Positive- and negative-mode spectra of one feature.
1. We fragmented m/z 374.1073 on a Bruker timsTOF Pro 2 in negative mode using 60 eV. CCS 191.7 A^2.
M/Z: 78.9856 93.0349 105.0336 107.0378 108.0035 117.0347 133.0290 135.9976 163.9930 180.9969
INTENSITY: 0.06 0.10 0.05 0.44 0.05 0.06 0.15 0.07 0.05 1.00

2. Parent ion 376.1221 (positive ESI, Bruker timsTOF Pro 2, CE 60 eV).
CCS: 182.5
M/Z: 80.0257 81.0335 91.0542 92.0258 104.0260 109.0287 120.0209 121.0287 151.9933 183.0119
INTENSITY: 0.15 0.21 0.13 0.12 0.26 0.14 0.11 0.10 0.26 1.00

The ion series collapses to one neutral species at 375.1146 from 374.1073 as [M-H]-; 375.1148 from 376.1221 as [M+H]+.
Anyone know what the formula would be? C19H21NO5S
Assign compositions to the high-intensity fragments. from the [M+H]+ precursor, 183.0119 C8H7O3S+; 151.9933 C7H4O2S+; 104.0260 C7H4O+; 91.0542 C7H7+; 81.0335 C5H5O+
Translate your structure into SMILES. CS(=O)(=O)c1ccccc1C(=O)Nc1cccc(OCC2CCCO2)c1
What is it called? 2-methanesulfonyl-N-{3-[(oxolan-2-yl)methoxy]phenyl}benzamide
